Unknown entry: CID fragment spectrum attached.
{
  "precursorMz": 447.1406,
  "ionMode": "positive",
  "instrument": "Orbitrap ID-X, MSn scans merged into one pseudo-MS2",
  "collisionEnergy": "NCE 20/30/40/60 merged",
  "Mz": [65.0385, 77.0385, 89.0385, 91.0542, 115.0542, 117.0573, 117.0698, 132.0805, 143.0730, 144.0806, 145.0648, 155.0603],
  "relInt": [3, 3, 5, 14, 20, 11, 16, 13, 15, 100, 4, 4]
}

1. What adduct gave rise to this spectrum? [M+H]+
2. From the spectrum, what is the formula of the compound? C22H26N2O4S2
3. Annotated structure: CCc1ccc(S(=O)(=O)C2CS(=O)(=O)CC2NCCc2c[nH]c3ccccc23)cc1
